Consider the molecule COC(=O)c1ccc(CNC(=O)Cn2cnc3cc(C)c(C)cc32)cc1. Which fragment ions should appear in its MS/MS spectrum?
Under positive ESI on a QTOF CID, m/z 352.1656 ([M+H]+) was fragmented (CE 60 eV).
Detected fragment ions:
strong (>30%): 121.0653 147.0923 159.0922
medium (5-30%): 77.0386 91.0545 132.0685 145.0763 149.0604
Collision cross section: 187.7
